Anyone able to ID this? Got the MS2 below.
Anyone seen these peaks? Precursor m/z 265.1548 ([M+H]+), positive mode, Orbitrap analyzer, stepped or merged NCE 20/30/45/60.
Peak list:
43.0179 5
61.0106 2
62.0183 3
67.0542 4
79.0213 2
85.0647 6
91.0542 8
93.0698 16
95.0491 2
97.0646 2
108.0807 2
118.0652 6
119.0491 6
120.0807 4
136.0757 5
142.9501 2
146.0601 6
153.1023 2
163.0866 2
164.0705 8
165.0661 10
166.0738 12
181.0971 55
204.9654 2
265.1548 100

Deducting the [M+H]+ adduct from the precursor gives 265.1548 - 1.0073 = 264.1475 Da.
5 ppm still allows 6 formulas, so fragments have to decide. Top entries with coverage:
C14H20N2O3 +0.5 ppm, 94%
C7H20N8OS -2.1 ppm, 26%
C8H21N6O2P +4.4 ppm, 67%
C14H20N2O3 explains the most fragment signal, so it is taken as the formula (+0.5 ppm, 6 rings plus double bonds).
Assign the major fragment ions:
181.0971 C9H13N2O2+, loss of C5H8O
166.0738 C8H10N2O2+, loss of C6H11O
165.0661 C8H9N2O2+, loss of C6H12O
164.0705 C9H10NO2+, loss of C5H11NO
146.0601 C9H8NO+, loss of C5H13NO2
Spectrum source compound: CC(C)c1cc(C(=O)NC2(C)CCOC2)cc(=O)[nH]1, C14H20N2O3.
